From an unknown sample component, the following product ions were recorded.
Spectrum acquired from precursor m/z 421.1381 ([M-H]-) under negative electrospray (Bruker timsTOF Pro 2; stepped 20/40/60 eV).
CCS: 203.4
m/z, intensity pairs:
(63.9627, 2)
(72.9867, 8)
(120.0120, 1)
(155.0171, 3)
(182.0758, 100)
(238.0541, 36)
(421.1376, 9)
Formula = C19H26N4O3S2
Smiles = O=C(NCCCS(=O)(=O)Cc1ccccc1)Nc1nnc(C2CCCCC2)s1
